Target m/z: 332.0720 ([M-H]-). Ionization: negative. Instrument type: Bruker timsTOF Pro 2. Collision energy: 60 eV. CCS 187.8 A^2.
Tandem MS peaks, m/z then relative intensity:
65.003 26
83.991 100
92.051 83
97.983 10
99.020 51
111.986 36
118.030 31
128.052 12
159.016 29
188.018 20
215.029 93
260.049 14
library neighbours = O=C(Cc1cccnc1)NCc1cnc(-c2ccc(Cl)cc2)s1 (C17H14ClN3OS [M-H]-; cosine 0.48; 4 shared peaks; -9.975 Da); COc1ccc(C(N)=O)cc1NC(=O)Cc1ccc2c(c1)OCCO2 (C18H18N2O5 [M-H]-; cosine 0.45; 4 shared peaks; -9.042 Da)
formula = C15H15N3O4S
rdbe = 10
smiles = CSc1ccc(C(=O)Nc2ccc(C(=O)NCC(N)=O)cc2)o1
